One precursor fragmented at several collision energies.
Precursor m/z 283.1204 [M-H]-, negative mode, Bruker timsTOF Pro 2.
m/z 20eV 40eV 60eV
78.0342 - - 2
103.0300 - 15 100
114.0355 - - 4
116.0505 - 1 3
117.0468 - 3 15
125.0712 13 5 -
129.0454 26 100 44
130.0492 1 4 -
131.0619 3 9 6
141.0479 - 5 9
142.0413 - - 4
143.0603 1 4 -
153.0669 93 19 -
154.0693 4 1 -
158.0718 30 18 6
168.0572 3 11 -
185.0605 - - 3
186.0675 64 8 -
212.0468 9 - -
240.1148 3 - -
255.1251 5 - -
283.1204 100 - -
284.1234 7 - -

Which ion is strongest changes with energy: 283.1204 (C15H15N4O2-) at the low end, 103.0300 (C6H3N2-) at the high end.
Q: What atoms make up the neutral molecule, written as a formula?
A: C15H16N4O2
Q: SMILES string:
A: O=C(CNC(=O)c1ccc2cnccc2n1)NCC1CC1
